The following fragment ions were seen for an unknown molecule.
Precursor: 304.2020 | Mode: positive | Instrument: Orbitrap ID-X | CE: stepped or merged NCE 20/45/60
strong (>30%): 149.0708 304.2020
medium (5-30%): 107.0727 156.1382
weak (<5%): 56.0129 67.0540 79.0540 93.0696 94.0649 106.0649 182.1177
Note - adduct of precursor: [M+H]+
Formula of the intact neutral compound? C17H25N3O2
Give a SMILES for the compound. N1(C(=O)NCc2cncc(C)c2)CCCC2(CCOCC2)C1
